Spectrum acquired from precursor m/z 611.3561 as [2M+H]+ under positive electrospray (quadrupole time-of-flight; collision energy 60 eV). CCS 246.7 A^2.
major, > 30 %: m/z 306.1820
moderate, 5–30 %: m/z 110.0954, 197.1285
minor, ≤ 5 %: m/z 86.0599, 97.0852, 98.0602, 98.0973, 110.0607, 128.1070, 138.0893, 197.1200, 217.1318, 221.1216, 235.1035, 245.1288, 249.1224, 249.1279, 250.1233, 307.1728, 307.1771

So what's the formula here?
C16H23N3O3
Molecular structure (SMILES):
CCN1CCC2OCCN(C(=O)c3cccc(=O)n3C)C2C1
